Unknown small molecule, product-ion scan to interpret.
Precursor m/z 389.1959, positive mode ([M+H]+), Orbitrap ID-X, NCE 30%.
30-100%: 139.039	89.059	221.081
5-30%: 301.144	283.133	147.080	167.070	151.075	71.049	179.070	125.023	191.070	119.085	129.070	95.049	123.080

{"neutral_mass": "388.1886", "precursor_ion": "C22H29O6+", "fragments": "301.144 C18H21O4+; 139.039 C7H7O3+; 89.059 C4H9O2+", "neutral_losses": "C4H8O2 (C4H8O2) to 301.144", "formula": "C22H28O6", "rdbe": "9", "class": "Pyranones and derivatives", "np_class": "Polyketides; Linear polyketides", "groups": "alcohol; methoxy", "smiles": "COc1cc(=O)oc(C=CC=CC=CC=CC2(C)OC(C)C(C)(O)C2O)c1C", "name": "7-desmethylcitreoviridin", "reported_from": "Aspergillus terreus"}
